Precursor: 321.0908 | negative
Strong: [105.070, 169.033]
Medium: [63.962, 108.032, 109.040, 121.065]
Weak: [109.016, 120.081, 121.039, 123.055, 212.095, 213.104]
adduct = [M-H]-
formula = C15H18N2O4S
rdbe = 8
smiles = Cc1ccc(S(=O)(=O)Nc2ccc(=O)n(CCO)c2)cc1C
name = N-[1-(2-hydroxyethyl)-6-oxo-1,6-dihydropyridin-3-yl]-3,4-dimethylbenzene-1-sulfonamide
instrument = Bruker timsTOF Pro 2
collision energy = 60 eV
ccs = 176.1
